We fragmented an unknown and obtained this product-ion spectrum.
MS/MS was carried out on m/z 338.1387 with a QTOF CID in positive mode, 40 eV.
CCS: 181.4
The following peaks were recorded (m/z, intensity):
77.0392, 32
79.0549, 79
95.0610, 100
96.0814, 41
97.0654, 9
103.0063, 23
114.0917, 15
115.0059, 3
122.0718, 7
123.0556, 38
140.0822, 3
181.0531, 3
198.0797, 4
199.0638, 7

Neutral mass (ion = [M+H]+): 338.1387 - 1.0073 = 337.1314 Da.
Neutral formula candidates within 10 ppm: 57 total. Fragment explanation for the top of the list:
C10H17F2N7O4 +1.2 ppm, 100%
C13H19N7O2S -2.0 ppm, 100%
C15H20ClN5O2 +2.6 ppm, 100%
C14H20N5O3P +3.1 ppm, 100%
C13H16FN7O3 +4.6 ppm, 100%
Peak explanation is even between C15H20ClN5O2 and C10H17F2N7O4. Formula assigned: C15H20ClN5O2 (+2.6 ppm, RDBE 8).
Explaining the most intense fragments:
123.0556 C6H7N2O+, loss of C9H14ClN3O
114.0917 C6H12NO+, loss of C9H9ClN4O
103.0063 C3H4ClN2+, loss of C12H17N3O2
96.0814 C6H10N+, loss of C9H11ClN4O2
95.0610 C5H7N2+, loss of C10H14ClN3O2
79.0549 C6H7+, loss of C9H14ClN5O2
77.0392 C6H5+, loss of C9H16ClN5O2
Putative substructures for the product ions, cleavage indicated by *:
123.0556 *C(=O)Cc1cc(C)[nH]n1
114.0917 *CC1CC(O)C(N*)C1
103.0063 *n1cc(Cl)cn1
95.0610 *Cc1cc(C)[nH]n1
Annotation: Cc1cc(CC(=O)NC2CC(Cn3cc(Cl)cn3)CC2O)n[nH]1, C15H20ClN5O2
